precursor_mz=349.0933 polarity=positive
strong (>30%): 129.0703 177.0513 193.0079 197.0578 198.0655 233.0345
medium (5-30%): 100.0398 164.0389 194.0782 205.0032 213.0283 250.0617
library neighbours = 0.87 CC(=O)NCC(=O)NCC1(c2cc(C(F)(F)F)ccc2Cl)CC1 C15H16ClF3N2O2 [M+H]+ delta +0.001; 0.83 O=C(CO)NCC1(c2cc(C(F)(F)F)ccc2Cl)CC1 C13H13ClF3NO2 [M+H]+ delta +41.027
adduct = [M+H]+
formula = C15H16ClF3N2O2
fragments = 197.0578 C11H8F3+, 177.0513 C11H7F2+, 129.0703 C10H9+
smiles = CNC(=O)CC(=O)NCC1(c2cc(C(F)(F)F)ccc2Cl)CC1
instrument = Bruker timsTOF Pro 2
collision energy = 40 eV
ccs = 174.1
